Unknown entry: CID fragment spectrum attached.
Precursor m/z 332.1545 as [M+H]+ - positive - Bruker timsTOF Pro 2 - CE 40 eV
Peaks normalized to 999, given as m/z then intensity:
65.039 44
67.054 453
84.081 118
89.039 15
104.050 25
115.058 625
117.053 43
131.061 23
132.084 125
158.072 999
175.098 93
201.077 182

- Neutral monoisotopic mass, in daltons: 331.1467
- Precursor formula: C16H22N5OS+
- Predicted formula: C16H21N5OS
- Ring/double-bond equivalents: 9
- Proposed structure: CSC1CCCC1NC(=O)NCc1cccc(-n2cncn2)c1
